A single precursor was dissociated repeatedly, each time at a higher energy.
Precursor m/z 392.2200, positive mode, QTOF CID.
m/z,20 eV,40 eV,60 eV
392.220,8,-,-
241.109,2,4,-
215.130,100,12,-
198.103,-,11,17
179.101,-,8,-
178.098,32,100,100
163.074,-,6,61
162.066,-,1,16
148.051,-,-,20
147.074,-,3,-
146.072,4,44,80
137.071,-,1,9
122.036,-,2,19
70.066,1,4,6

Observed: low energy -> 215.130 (C12H15N4+) base peak; high energy -> 178.098 (C9H12N3O+) base peak.
adduct	[M+H]+
formula	C21H25N7O
smiles	CC(C)(C)c1ncc(NC(=O)N2CCCC2c2nc(-c3ccccc3)n[nH]2)cn1
